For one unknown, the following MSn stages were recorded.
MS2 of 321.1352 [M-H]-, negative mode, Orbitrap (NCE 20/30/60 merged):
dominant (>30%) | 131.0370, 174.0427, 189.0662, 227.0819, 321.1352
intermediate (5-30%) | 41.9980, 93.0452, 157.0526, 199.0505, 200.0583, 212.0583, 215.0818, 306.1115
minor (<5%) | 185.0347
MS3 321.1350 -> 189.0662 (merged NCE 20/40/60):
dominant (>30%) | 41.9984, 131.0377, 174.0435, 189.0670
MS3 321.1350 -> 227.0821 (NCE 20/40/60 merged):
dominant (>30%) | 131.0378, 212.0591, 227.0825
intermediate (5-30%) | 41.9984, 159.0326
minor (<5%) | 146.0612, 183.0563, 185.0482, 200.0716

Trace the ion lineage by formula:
C18H17N4O2- -(C8H8N2)-> C10H9N2O2-
C18H17N4O2- -(C5H6N2)-> C13H11N2O2-
- What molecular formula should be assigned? C18H18N4O2
- Tentative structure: COc1ccc2cc(C(=O)NC3CN(c4ccccn4)C3)[nH]c2c1
